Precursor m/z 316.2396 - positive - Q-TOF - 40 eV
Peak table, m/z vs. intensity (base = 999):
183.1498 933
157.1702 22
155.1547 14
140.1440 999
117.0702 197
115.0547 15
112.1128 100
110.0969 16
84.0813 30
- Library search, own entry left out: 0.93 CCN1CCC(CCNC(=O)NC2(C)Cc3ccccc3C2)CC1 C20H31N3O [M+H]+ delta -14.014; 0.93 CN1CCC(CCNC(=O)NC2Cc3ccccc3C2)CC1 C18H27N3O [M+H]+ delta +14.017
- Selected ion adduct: [M+H]+
- Monoisotopic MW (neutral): 315.2311
- Formula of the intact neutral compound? C19H29N3O
- Which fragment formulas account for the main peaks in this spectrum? 183.1498 C10H19N2O+; 140.1440 C9H18N+; 117.0702 C9H9+; 112.1128 C7H14N+; 84.0813 C5H10N+
- Equivalents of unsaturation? 7
- Deduced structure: C(CC1CCN(CC)CC1)NC(=O)NC1Cc2ccccc2C1
